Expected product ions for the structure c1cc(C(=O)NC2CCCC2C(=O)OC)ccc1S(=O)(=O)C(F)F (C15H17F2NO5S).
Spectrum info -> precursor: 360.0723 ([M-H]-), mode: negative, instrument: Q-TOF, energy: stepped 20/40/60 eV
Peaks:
major (30-100%): 360.073 [C15H16F2NO5S-]; 234.004 [C8H6F2NO3S-]; 139.994 [C6H4O2S-]; 114.967 [CHF2O2S-]; 190.998 [C7H5F2O2S-] | moderate (5-30%): 111.046 [C6H7O2-]; 76.032 [C6H4-] | minor (0-5%): 328.047 [C14H12F2NO4S-]; 245.105 [C14H15NO3-]; 119.039; 234.989; 63.963 [O2S-]
